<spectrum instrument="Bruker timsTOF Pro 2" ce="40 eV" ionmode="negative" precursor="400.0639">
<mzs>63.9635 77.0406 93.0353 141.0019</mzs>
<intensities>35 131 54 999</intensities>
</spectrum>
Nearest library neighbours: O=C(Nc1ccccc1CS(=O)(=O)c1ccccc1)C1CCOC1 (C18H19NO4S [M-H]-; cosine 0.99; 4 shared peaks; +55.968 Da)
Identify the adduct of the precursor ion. [M-H]-
Which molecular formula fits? C18H15F4NO3S
Fragmentation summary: 141.0019 C6H5O2S-, 63.9635 O2S-
Substructure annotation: amide, sulfone, benzene ring, trifluoromethyl, aryl fluoride
Identify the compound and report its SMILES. O=C(NC1CC(S(=O)(=O)c2ccccc2)C1)c1ccc(F)c(C(F)(F)F)c1
